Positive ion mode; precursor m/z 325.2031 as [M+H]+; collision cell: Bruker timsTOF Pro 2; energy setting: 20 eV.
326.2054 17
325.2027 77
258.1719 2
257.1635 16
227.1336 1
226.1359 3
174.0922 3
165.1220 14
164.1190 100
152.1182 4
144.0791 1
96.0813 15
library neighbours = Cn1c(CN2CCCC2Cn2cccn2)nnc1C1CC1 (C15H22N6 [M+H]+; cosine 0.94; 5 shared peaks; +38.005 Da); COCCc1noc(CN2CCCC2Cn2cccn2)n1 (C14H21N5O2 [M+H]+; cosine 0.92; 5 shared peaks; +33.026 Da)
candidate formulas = C19H24N4O (+2.5 ppm), C17H29N2O2P (-2.6 ppm), C18H28O5 (+6.6 ppm), C16H34ClO2P (-8.2 ppm); 24 CHNOPSFCl formulas within 10 ppm
formula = C19H24N4O
fragments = 257.1635 C16H21N2O+; 174.0922 C11H12NO+; 164.1190 C9H14N3+; 152.1182 C8H14N3+; 96.0813 C6H10N+
rdbe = 10
smiles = O=C(CCN1CCCC1Cn1cccn1)N1CCc2ccccc21
name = 1-(2,3-dihydro-1H-indol-1-yl)-3-{2-[(1H-pyrazol-1-yl)methyl]pyrrolidin-1-yl}propan-1-one
